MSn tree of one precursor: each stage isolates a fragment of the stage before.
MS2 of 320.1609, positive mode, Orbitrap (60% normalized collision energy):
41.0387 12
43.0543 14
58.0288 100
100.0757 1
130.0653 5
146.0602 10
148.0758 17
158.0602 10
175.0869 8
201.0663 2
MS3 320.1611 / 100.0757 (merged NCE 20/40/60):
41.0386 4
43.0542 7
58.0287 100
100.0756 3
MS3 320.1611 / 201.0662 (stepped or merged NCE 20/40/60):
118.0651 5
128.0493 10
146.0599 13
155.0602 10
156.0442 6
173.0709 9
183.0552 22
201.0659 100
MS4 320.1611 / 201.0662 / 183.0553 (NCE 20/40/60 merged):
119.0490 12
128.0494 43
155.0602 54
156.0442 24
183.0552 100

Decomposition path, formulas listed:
C16H22N3O4+, minus C11H12N2O3 gives C5H10NO+
C16H22N3O4+, minus C5H13NO2 gives C11H9N2O2+, minus H2O gives C11H7N2O+
Note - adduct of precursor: [M+H]+
Which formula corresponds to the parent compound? C16H21N3O4
Annotation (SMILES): c1(O)ccc2[nH]cc(CC(NC(=O)N(C)C(C)C)C(=O)O)c2c1
